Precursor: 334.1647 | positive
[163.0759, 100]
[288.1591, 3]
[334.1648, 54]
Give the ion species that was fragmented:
[M+H]+
Mass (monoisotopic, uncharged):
333.1576
So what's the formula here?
C18H23NO5
From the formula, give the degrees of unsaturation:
8
Putative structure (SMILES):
COc1c(C)cc(C(=O)N2CC3COCCC3(C(=O)O)C2)cc1C
Putative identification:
(3aS,7aS)-2-(4-methoxy-3,5-dimethylbenzoyl)-octahydropyrano[3,4-c]pyrrole-7a-carboxylic acid
Instrument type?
Bruker timsTOF Pro 2
Energy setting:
20 eV
CCS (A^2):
181.9
